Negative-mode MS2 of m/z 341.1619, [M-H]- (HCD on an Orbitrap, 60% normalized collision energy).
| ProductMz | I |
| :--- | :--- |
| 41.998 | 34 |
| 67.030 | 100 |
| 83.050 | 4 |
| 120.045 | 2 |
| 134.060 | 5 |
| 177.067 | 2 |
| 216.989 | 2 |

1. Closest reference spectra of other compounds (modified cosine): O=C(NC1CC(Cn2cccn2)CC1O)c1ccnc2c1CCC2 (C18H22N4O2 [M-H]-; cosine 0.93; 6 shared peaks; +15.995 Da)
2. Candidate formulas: C18H22N4O3 (0.0 ppm), C9H24FN8O3P (-0.4 ppm), C18H30O2S2 (+1.3 ppm), C14H26F3N2O2P (+2.3 ppm), C11H28ClN6O2P (-2.4 ppm); 25 CHNOPSFCl formulas within 5 ppm
3. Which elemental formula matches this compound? C18H22N4O3
4. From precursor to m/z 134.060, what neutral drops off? C10H13N3O2
5. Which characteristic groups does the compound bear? amide, alcohol, pyridine, pyrazole
6. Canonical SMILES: O=C(NC1CC(Cn2cccn2)CC1O)c1cnc2c(c1)CCCO2
7. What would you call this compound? rac-N-[(1R,2R)-2-hydroxy-4-[(1H-pyrazol-1-yl)methyl]cyclopentyl]-2H,3H,4H-pyrano[2,3-b]pyridine-6-carboxamide
